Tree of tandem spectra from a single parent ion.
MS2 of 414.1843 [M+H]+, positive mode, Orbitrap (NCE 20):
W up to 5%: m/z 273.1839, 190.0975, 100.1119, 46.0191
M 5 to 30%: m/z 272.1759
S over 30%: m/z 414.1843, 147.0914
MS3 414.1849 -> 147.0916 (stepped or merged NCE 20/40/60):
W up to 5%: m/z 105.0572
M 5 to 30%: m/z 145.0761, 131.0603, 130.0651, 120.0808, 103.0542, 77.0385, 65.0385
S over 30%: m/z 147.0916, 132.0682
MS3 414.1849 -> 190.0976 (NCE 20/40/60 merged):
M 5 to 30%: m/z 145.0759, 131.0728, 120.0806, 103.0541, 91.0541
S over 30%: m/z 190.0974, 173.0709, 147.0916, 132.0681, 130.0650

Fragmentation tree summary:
C22H28N3O3S+ -(C13H17NO3S)-> C9H11N2+
C22H28N3O3S+ -(C12H16O2S)-> C10H12N3O+
Molecular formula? C22H27N3O3S. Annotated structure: O=C(Nc1ccc2c(c1)CCCN2S(=O)(=O)c1ccccc1)NC1CCCCC1.
